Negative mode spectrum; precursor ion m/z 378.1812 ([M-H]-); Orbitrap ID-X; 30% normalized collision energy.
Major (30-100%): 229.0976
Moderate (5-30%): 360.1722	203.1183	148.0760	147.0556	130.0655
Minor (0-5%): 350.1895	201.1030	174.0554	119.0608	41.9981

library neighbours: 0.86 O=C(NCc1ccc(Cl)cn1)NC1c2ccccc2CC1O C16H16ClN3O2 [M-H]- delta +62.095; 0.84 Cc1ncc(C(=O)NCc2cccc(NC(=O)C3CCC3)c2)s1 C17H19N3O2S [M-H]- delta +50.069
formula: C22H25N3O3
fragments: 360.1722 C22H22N3O2-, 229.0976 C13H13N2O2-, 203.1183 C12H15N2O-, 148.0760 C9H10NO-, 147.0556 C8H7N2O-, 130.0655 C9H8N-
rdbe: 12
smiles: O=C(NCc1cccc(NC(=O)C2CCC2)c1)NC1c2ccccc2CC1O
